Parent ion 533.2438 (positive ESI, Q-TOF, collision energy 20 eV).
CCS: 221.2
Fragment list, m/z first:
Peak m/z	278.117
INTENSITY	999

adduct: [2M+Na]+
neutral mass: 255.1271
formula: C13H18FNO3
